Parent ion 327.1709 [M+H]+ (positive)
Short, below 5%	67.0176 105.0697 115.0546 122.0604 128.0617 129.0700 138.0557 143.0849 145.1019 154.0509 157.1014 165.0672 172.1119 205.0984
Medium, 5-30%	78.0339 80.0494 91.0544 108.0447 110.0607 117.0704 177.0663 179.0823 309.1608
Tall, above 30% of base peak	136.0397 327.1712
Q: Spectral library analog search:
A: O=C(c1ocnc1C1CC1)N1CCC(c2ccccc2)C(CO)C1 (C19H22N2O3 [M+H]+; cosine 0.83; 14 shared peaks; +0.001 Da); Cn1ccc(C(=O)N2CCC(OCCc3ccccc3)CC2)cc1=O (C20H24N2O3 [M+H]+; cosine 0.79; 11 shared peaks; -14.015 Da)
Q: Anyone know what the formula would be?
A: C19H22N2O3
Q: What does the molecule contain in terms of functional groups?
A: amide; alcohol; benzene ring; pyridine; piperidine
Q: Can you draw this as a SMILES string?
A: Cn1ccc(C(=O)N2CCC(c3ccccc3)C(CO)C2)cc1=O
Q: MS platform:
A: Bruker timsTOF Pro 2
Q: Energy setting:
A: 20/40/60 eV combined
Q: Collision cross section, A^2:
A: 180.6
